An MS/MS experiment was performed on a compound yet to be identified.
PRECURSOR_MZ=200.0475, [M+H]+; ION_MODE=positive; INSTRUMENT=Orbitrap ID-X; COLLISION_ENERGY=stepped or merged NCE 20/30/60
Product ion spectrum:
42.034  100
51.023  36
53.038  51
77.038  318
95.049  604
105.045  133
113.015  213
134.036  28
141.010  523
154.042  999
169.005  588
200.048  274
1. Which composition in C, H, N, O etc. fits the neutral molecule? C9H10ClNO2
2. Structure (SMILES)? CNC(C(=O)O)c1ccccc1Cl
3. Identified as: (R)-2-(2-Chlorophenyl)-2-(methylamino)acetic acid
